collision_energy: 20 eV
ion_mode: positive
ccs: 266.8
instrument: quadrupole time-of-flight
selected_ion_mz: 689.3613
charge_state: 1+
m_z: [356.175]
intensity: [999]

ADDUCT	[2M+Na]+
NEUTRAL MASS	333.1853
FORMULA	C18H24FN3O2
